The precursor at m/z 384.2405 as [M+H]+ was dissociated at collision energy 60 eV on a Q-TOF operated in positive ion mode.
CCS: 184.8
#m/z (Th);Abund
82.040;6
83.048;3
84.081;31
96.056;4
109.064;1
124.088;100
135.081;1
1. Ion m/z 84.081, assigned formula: C5H10N+
2. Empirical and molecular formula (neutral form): C21H29N5O2
3. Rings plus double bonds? 10
4. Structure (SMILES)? CCOc1cccc(CNC(=O)N2CCCCC2c2nnc3n2CCCC3)c1
